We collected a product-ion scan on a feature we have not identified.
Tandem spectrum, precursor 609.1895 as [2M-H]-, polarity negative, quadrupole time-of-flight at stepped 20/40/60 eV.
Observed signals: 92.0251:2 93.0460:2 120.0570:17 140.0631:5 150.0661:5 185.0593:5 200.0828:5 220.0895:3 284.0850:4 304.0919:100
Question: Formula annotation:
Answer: C12H14F3N3O3
Question: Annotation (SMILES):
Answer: CCn1cc(C(=O)N2CC(C(=O)O)C(C(F)(F)F)C2)cn1
